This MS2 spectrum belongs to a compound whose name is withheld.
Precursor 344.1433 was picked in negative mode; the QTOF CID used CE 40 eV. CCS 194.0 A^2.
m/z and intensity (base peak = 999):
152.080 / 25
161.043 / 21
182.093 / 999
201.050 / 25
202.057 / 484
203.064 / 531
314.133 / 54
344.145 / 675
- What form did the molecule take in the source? [M-H]-
- Give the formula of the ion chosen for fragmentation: C18H22N3O2S-
- Losses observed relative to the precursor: CH2O (formaldehyde) to 314.133
- Elemental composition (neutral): C18H23N3O2S
- Substructure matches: amide; tertiary amine; benzene ring; morpholine; thiazole
- SMILES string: CCc1ccc(-c2csc(NC(=O)C3COCCN3CC)n2)cc1
